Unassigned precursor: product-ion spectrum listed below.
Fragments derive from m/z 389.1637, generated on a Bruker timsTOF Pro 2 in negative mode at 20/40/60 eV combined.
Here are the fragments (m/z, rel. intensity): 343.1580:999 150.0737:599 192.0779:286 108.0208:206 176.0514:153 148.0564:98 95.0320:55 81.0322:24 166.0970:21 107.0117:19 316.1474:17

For [M+HCOO]- the neutral molecule weighs 389.1637 - 44.9982 = 344.1655.
The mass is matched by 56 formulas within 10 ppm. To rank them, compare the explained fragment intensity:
C11H21FN10S -0.1 ppm, 100%
C15H22F2N4O3 -1.5 ppm, 100%
C18H21FN4O2 +1.9 ppm, 100%
C13H22ClFN8 +4.4 ppm, 100%
C18H24N4OS -4.6 ppm, 100%
NOTE: C18H21FN4O2 and C11H21FN10S tie on coverage -> reporting C18H21FN4O2 (+1.9 ppm, RDBE 10)
Fragments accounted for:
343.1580 C18H20FN4O2-, loss of formic acid from the adduct (CH2O2)
192.0779 C9H10N3O2-, loss of C10H12FNO2
176.0514 C10H7FNO-, loss of C9H15N3O3
150.0737 C9H9FN-, loss of C10H13N3O4
148.0564 C9H7FN-, loss of C10H15N3O4
108.0208 C4H2N3O-, loss of C15H20FNO3
95.0320 C6H4F-, loss of C13H18N4O4
Product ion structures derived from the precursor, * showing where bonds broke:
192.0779 *C(=O)Nc1cnn(CC2CCCO2)c1
176.0514 *C(=O)NC1CC1c1cccc(F)c1
150.0737 *NC1CC1c1cccc(F)c1
148.0564 *NC1CC1c1cccc(F)c1
Verdict: O=C(Nc1cnn(CC2CCCO2)c1)NC1CC1c1cccc(F)c1 (formula C18H21FN4O2).
